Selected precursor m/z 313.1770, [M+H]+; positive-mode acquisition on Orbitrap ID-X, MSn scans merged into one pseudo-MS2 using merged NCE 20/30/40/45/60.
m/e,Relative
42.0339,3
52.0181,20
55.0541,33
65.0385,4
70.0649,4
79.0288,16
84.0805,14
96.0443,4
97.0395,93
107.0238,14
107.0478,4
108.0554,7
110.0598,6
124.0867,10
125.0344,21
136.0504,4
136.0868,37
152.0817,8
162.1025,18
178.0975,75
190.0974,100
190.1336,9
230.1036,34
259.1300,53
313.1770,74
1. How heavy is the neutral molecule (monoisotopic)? 312.1699
2. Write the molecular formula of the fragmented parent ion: C16H21N6O+
3. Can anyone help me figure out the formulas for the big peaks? 259.1300 C12H15N6O+; 190.0974 C10H12N3O+; 178.0975 C9H12N3O+; 162.1025 C9H12N3+; 136.0868 C7H10N3+; 79.0288 C4H3N2+; 55.0541 C4H7+; 52.0181 C3H2N+
4. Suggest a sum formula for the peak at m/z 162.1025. C9H12N3+
5. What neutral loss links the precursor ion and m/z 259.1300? C4H6
6. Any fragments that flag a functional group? 84.0805 = tetrahydropyridinium (piperidine type)
7. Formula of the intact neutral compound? C16H20N6O
8. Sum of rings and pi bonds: 10
9. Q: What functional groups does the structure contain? amide, piperidine
10. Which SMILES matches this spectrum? n1ccncc1C(=O)N1CCCCC1c1nncn1CC1CC1
11. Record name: 2-{2-[4-(CYCLOPROPYLMETHYL)-4H-1,2,4-TRIAZOL-3-YL]PIPERIDINE-1-CARBONYL}PYRAZINE
